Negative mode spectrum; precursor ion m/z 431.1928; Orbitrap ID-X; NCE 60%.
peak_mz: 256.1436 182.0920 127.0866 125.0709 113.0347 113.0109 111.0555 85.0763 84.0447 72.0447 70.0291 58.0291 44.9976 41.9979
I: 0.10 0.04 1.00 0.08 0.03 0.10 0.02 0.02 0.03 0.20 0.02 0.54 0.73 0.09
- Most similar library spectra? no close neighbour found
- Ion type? [M+HCOO]-
- What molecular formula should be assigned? C20H26N4O4
- Can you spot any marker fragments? 41.9979 = cyanate
- What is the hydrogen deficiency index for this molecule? 10
- What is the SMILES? COC(=O)C(C)NC(=O)N1CCN(C(=O)CCc2c[nH]c3ccccc23)CC1
